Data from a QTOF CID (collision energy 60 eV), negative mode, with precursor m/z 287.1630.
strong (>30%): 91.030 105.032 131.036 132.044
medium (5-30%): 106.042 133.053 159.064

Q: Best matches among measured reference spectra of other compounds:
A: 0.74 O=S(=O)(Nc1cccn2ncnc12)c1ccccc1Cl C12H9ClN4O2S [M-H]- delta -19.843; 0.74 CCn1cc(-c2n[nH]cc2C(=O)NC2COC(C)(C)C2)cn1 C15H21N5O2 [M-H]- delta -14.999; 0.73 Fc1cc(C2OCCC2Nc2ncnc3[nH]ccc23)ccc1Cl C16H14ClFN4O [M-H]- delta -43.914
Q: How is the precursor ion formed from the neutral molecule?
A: [M-H]-
Q: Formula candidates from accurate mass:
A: C14H20N6O (+1.4 ppm), C14H28N2S2 (+3.1 ppm), C9H20F4N6 (+6.0 ppm); 14 CHNOPSFCl formulas within 10 ppm
Q: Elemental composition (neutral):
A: C14H20N6O
Q: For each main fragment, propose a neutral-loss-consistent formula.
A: 133.053 C6H5N4-, 131.036 C6H3N4-
Q: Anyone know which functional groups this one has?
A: amide, tertiary amine, piperidine, pyrimidine
Q: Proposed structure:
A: CNC(=O)CN1CCC(Nc2ncnc3[nH]ccc23)CC1
